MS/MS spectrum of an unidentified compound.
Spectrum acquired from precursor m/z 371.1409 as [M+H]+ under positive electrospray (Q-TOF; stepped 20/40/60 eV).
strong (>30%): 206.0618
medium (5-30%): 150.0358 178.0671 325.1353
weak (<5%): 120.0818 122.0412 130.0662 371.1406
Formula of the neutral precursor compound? C20H19FN2O4. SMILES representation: c1(CC(NC(=O)c2cc(N3CCCC3=O)ccc2F)C(=O)O)ccccc1.
